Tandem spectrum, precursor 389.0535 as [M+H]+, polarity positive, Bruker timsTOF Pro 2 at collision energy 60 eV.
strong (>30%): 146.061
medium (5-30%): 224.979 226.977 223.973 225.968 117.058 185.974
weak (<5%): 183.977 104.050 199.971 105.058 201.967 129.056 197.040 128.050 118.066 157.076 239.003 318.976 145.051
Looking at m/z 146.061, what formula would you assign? C9H8NO+. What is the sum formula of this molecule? C15H21BrN2O3S. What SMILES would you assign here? CCC(CC)N(C)S(=O)(=O)c1cc2c(cc1Br)NC(=O)CC2.
